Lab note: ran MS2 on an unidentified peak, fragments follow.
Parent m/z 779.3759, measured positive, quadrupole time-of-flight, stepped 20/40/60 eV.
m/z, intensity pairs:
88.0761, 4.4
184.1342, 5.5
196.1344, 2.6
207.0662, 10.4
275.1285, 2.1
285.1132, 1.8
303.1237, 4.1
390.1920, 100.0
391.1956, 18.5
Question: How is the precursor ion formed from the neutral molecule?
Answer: [2M+H]+
Question: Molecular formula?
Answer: C21H27NO6
Question: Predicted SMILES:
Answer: COc1c(C)c2c(c(O)c1CC=C(C)CCC(=O)N1CC(C)(O)C1)C(=O)OC2
